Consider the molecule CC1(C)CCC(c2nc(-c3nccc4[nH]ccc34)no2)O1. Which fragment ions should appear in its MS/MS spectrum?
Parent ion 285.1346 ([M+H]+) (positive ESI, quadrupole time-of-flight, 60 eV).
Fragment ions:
117.0452 100
81.0704 61
79.0548 47
144.0560 45
90.0342 14
77.0391 11
159.0671 3
CCS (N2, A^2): 170.6
